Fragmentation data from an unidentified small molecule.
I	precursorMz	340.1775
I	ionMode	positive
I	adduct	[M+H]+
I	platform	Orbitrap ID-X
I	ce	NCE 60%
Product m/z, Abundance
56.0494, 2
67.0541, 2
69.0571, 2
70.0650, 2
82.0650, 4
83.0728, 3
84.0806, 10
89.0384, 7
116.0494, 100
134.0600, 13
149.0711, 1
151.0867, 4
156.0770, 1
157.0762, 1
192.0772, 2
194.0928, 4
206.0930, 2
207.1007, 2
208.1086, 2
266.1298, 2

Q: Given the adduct [M+H]+, what is the neutral mass? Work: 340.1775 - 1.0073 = 339.1702 Da.
For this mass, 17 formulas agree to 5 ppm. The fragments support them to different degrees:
C15H22FN5O3 -1.3 ppm, 99%
C18H21N5O2 +2.1 ppm, 100%
C16H26N3O3P -2.8 ppm, 99%
C17H26ClN3O2 -3.3 ppm, 98%
C18H29NOS2 +3.4 ppm, 87%
On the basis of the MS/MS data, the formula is C18H21N5O2 (+2.1 ppm; 11 rings and double bonds).
Diagnostic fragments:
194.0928 C9H12N3O2+, loss of C9H10N2
116.0494 C8H6N+, loss of C10H16N4O2
89.0384 C7H5+, loss of C11H17N5O2
84.0806 C5H10N+, loss of C13H12N4O2; tetrahydropyridinium (piperidine type)
83.0728 C5H9N+, loss of C13H13N4O2
82.0650 C5H8N+, loss of C13H14N4O2
Class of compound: Benzenoids > Benzene and substituted derivatives > Benzonitriles
Taken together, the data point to Alogliptin (C18H21N5O2; Cn1c(=O)cc(N2CCCC(N)C2)n(Cc2ccccc2C#N)c1=O).
